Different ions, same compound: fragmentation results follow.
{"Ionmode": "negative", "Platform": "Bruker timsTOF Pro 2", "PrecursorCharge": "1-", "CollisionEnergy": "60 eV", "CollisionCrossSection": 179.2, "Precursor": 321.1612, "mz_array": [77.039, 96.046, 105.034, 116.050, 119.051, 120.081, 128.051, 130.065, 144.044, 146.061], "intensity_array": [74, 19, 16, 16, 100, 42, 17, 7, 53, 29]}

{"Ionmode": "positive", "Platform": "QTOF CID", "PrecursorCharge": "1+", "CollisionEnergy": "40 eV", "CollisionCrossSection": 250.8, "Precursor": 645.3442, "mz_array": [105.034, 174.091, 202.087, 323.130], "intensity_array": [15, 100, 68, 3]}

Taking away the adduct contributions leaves 322.1685 from 321.1612 as [M-H]-, 322.1685 from 645.3442 as [2M+H]+.
Formula: C20H22N2O2
Fragments: from the [2M+H]+ precursor, 202.087 C12H12NO2+; 174.091 C11H12NO+; 105.034 C7H5O+
Smiles: C1CC(C(=O)Nc2ccccc2CC)N(C(=O)c2ccccc2)C1
